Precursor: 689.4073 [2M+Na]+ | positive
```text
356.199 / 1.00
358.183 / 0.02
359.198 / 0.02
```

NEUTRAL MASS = 333.2086
FORMULA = C15H31N3O3S
INSTRUMENT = Bruker timsTOF Pro 2
COLLISION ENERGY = 40 eV
CCS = 250.3
